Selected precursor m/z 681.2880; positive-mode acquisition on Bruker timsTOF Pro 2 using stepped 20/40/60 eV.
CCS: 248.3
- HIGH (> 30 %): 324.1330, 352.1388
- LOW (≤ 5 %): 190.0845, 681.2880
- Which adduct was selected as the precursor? [2M+Na]+
- Candidate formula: C16H19N5O3
- Which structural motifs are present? carboxylic acid, amide, benzene ring, pyrrolidine
- Elucidated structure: C1N(C(=O)C(C)n2nnc(-c3ccccc3)n2)CCC1(C)C(=O)O
- Exam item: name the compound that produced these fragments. 3-methyl-1-[2-(5-phenyl-2H-1,2,3,4-tetrazol-2-yl)propanoyl]pyrrolidine-3-carboxylic acid
